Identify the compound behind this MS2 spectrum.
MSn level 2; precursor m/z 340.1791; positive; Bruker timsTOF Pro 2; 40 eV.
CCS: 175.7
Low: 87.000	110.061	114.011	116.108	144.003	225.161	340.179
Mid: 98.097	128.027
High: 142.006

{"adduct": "[M+H]+", "formula": "C17H26ClN3O2", "smiles": "Cn1cc(Cl)cc1C(=O)N1CCC(OCCN2CCCC2)CC1"}
